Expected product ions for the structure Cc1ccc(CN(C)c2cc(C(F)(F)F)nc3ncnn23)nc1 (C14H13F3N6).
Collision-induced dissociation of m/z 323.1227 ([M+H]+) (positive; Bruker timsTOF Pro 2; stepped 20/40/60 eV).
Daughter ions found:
mass, RA (%), annotation
77.0394, 22, C6H5+
79.0550, 15, 
106.0657, 58, C7H8N+
121.0768, 2, C7H9N2+
216.0499, 4, C7H5F3N5+
218.0655, 8, C7H7F3N5+
239.0794, 2, 
323.1244, 100, C14H14F3N6+
